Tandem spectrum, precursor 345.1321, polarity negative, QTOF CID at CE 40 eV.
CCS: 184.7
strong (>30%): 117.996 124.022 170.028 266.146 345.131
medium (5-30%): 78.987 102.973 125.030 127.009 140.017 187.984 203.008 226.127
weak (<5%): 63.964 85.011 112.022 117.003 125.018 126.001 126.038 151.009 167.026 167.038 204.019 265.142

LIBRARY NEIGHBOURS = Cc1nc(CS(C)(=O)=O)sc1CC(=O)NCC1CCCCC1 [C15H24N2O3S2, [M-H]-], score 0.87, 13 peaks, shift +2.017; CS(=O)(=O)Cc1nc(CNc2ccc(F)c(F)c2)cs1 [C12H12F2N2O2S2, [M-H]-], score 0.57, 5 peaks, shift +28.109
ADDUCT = [M-H]-
NEUTRAL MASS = 346.1385
FORMULA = C15H26N2O3S2
GROUPS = amide; sulfone; thiazole
SMILES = C(C)C(CC)(CC)NC(=O)Cc1sc(CS(C)(=O)=O)nc1C
